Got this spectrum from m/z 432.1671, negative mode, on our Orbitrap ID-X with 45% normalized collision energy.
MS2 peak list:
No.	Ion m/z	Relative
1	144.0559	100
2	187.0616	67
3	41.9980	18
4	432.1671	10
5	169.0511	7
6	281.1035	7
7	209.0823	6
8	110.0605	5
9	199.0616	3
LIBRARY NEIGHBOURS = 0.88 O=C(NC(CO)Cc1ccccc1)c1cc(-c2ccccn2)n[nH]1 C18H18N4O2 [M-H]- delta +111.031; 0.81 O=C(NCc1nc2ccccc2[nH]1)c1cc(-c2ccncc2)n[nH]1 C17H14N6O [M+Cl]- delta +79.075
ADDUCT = [M-H]-
FORMULA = C23H23N5O4
FRAGMENTS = 281.1035 C15H13N4O2-; 199.0616 C10H7N4O-; 110.0605 C6H8NO-; 41.9980 CNO-
DIAGNOSTIC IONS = 41.9980 = cyanate
SMILES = O=C(NCc1ccc2c(c1)OCO2)C1CCCN(C(=O)c2cc(-c3ccncc3)n[nH]2)C1
NAME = N-[(2H-1,3-BENZODIOXOL-5-YL)METHYL]-1-[5-(PYRIDIN-4-YL)-1H-PYRAZOLE-3-CARBONYL]PIPERIDINE-3-CARBOXAMIDE
